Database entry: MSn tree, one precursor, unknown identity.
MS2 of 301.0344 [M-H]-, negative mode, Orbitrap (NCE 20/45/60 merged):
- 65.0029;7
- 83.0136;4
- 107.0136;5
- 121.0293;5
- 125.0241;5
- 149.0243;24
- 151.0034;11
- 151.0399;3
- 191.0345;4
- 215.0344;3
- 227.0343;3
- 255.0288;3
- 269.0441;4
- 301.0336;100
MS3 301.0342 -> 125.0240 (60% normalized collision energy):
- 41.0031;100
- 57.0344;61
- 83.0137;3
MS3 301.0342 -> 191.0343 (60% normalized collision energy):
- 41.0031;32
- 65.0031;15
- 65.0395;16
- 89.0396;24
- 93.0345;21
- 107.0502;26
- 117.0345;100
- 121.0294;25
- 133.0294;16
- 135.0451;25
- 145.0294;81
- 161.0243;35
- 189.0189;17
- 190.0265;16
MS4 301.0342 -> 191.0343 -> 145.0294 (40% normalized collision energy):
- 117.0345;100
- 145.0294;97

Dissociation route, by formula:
C15H9O7- -(C9H4O4)-> C6H5O3-
Give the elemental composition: C15H10O7. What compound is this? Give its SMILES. O=C1C(=Cc2cc(O)c(O)c(O)c2)Oc2cc(O)cc(O)c21. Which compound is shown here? Bracteatin. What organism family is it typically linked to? Rubiaceae.
